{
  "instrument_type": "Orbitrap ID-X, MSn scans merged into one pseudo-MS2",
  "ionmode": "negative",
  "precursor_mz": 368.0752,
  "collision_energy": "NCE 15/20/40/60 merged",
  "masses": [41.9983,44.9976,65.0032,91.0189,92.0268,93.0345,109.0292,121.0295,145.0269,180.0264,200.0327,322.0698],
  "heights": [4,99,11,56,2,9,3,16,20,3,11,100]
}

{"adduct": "[M+HCOO]-", "candidate_formulas": "C16H12F3NO3 (+0.2 ppm), C14H9N7O3 (+1.0 ppm), C11H18FN3O3S2 (-1.1 ppm); 40 CHNOPSFCl formulas within 5 ppm", "formula": "C16H12F3NO3", "fragments": "322.0698 C16H11F3NO3-, 145.0269 C7H4F3-, 121.0295 C7H5O2-, 91.0189 C6H3O-, 44.9976 CHO2-", "smiles": "O=C(NCc1cccc(C(F)(F)F)c1)c1ccc2c(c1)OCO2"}
